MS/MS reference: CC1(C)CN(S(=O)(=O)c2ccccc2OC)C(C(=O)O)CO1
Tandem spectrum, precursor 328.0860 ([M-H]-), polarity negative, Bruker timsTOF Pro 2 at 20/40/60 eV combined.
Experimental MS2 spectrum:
106.0418 3 C7H6O-
116.0499 4
156.9963 5 C6H5O3S-
171.0122 24 C7H7O3S-
180.0128 27 C8H6NO2S-
187.0069 19 C7H7O4S-
212.0392 100 C9H10NO3S-
328.0857 26 C14H18NO6S-
CCS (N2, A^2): 180.1
